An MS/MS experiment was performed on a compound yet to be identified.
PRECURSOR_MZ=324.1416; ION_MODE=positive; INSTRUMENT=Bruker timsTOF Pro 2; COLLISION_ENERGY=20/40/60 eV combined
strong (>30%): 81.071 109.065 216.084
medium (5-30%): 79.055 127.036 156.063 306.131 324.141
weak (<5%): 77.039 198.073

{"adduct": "[M+H]+", "formula": "C17H19F2NO3", "groups": "carboxylic acid; amide; benzene ring; aryl fluoride", "smiles": "O=C(O)CCN(Cc1cccc(F)c1F)C(=O)C1C2CCCC21"}
